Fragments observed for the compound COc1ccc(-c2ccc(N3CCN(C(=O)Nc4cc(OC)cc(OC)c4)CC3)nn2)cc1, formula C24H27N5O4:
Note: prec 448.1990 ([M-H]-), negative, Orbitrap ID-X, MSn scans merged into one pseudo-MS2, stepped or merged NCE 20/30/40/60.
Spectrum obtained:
{"peaks": [[41.998, 4, "CNO-"], [94.030, 12, "C5H4NO-"], [117.035, 39, "C8H5O-"], [118.030, 13, "C7H4NO-"], [122.025, 7], [137.048, 29, "C7H7NO2-"], [144.046, 7], [152.071, 11, "C8H10NO2-"], [157.053, 9], [170.061, 3, "C11H8NO-"], [171.056, 7, "C10H7N2O-"], [185.059, 26, "C10H7N3O-"], [198.067, 99, "C11H8N3O-"], [199.075, 3, "C11H9N3O-"], [200.083, 45, "C11H10N3O-"], [210.067, 4, "C12H8N3O-"], [212.083, 5, "C12H10N3O-"], [254.117, 26], [269.140, 100, "C15H17N4O-"], [448.199, 5, "C24H26N5O4-"]]}
